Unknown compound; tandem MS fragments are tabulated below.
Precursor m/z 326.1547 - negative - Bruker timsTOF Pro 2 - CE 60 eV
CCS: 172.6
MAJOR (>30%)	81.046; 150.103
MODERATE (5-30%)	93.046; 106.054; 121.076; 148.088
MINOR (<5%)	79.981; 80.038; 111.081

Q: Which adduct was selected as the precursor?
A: [M-H]-
Q: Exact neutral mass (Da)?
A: 327.1617
Q: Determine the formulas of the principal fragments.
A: 150.103 C8H12N3-, 148.088 C8H10N3-, 121.076 C7H9N2-, 106.054 C6H6N2-, 81.046 C4H5N2-
Q: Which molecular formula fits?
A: C15H25N3O3S
Q: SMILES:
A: CC1(C)CCOC1CS(=O)(=O)N1CCCC(c2ccn[nH]2)C1
